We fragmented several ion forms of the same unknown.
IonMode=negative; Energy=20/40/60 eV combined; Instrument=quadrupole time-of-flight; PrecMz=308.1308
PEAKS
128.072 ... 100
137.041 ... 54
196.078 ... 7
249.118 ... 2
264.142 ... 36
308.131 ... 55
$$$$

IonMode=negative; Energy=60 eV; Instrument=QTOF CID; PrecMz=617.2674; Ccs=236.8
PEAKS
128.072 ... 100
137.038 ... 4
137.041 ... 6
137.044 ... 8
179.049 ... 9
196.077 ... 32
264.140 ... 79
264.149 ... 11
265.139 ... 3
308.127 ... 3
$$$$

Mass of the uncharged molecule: 309.1381 from 308.1308 as [M-H]-; 309.1373 from 617.2674 as [2M-H]-.
From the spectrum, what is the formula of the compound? C16H20FNO4. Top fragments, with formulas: from the [M-H]- precursor, 264.142 C15H19FNO2-; 196.078 C10H11FNO2-; 137.041 C8H6FO-; 128.072 C6H10NO2-. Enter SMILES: COc1ccc(CCC(=O)N2CCCC(C(=O)O)C2)cc1F.
